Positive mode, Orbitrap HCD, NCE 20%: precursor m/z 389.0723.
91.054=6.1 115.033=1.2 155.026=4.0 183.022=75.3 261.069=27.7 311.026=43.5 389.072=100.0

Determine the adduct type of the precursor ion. [M+H]+
Molecular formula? C19H17ClN2O3S
MS2 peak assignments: 311.026 C13H12ClN2O3S+, 261.069 C13H13N2O2S+, 183.022 C7H7N2O2S+
Losses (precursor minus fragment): C6H6 (benzene) to 311.026
Are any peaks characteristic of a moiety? 91.054 = benzyl/tropylium
Putative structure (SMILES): O=c1[nH]c(SCCOc2ccc(Cl)cc2)nc(O)c1Cc1ccccc1
Common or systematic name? 5-benzyl-2-{[2-(4-chlorophenoxy)ethyl]sulfanyl}-6-hydroxy-4(3H)-pyrimidinone
